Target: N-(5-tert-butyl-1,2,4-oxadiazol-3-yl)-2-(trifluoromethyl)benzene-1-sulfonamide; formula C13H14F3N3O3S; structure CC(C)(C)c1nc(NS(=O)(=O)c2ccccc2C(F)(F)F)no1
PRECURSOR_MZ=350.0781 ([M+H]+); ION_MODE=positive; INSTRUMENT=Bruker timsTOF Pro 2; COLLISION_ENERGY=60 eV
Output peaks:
S (>30%): m/z 145.027 [C7H4F3+]
M (5-30%): m/z 133.033; 104.027; 95.030; 154.997; 147.036; 170.992; 163.031; 121.032; 102.035; 125.020
W (<5%): m/z 75.024; 127.002; 122.040; 215.106; 76.032
